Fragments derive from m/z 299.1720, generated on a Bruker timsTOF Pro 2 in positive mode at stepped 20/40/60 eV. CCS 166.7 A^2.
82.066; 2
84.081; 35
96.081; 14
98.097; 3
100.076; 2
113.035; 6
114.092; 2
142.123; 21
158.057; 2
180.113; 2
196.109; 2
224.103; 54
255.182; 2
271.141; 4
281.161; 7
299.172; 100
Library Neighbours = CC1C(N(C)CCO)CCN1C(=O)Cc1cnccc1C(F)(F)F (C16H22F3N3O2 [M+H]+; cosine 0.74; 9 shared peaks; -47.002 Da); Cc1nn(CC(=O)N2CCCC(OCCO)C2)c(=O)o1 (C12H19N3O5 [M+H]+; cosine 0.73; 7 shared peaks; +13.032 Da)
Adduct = [M+H]+
Neutral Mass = 298.1641
Candidate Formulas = C13H22N4O4 (+2.1 ppm), C11H19FN8O (-6.2 ppm), C13H23ClN6 (-8.5 ppm), C15H26ClF3 (-9.4 ppm); 20 CHNOPSFCl formulas within 10 ppm
Formula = C13H22N4O4
Precursor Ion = C13H23N4O4+
Fragments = 281.161 C13H21N4O3+, 271.141 C11H19N4O4+, 224.103 C10H14N3O3+, 142.123 C8H16NO+, 113.035 C4H5N2O2+, 96.081 C6H10N+, 84.081 C5H10N+
Smiles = Cc1nn(CC(=O)N2CCC(N(C)CCO)C2C)c(=O)o1
